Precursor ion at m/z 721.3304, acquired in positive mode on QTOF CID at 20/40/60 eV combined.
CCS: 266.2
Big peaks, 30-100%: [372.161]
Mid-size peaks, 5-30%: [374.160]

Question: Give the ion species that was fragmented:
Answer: [2M+Na]+
Question: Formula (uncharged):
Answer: C19H27NO3S
